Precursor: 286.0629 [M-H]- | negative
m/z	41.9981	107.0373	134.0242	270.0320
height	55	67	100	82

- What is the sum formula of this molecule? C16H14ClNO2
- Note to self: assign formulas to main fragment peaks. 270.0320 C15H9ClNO2-, 134.0242 C7H4NO2-, 107.0373 C6H5NO-, 41.9981 CNO-
- Do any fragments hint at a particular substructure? 41.9981 = cyanate
- Tentative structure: COc1cccc(NC(=O)C=Cc2ccc(Cl)cc2)c1
- Instrument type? Orbitrap ID-X
- CE: NCE 60%
